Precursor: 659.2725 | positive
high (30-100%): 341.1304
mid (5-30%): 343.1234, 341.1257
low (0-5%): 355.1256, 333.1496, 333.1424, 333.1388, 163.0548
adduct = [2M+Na]+
formula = C17H22N2O2S
smiles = CN(CC(O)C1CC1)C(=O)NCCc1csc2ccccc12
name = 1-[2-(1-benzothiophen-3-yl)ethyl]-3-(2-cyclopropyl-2-hydroxyethyl)-3-methylurea
instrument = Bruker timsTOF Pro 2
collision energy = 20 eV
ccs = 243.3
